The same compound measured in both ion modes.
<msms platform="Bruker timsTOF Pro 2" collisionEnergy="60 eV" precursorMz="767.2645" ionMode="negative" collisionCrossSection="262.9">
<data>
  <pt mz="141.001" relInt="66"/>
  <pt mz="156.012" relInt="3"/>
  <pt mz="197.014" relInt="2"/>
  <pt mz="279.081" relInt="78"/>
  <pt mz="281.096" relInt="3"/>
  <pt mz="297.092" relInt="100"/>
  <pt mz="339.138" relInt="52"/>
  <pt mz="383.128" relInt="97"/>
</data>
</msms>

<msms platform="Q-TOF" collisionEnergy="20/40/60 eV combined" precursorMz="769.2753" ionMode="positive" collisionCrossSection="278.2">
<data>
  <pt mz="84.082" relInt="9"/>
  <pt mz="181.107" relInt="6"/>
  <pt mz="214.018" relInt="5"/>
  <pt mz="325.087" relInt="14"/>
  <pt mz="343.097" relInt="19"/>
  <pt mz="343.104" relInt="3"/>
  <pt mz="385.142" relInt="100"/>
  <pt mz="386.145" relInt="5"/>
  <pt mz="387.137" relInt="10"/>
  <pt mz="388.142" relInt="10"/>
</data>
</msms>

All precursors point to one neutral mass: 384.1359 from 767.2645 as [2M-H]-, 384.1340 from 769.2753 as [2M+H]+.
- Neutral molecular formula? C17H24N2O6S
- Exercise: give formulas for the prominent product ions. from the [2M+H]+ precursor, 385.142 C17H25N2O6S+; 214.018 C8H8NO4S+; 84.082 C5H10N+
- Canonical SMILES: CC(C)OC1CCN(C(=O)CNS(=O)(=O)c2ccc(C(=O)O)cc2)CC1
